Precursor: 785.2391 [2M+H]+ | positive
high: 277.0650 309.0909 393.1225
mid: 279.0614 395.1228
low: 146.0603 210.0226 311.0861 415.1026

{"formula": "C17H20N4O5S", "rdbe": "10", "smiles": "COC1CC(c2nc(C)no2)N(S(=O)(=O)c2ccc3c(c2)C(=O)NCC3)C1", "instrument": "Bruker timsTOF Pro 2", "collision_energy": "stepped 20/40/60 eV", "ccs": "262.1"}
